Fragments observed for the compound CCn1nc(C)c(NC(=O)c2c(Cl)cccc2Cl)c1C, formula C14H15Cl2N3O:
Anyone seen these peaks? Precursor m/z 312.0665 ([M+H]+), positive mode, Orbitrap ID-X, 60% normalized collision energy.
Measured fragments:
{42.034: 2%; 95.060: 21% C5H7N2+; 113.071: 2%; 123.091: 13% C7H11N2+; 172.955: 100% C7H3Cl2O+; 266.025: 4% C12H10Cl2N3+}
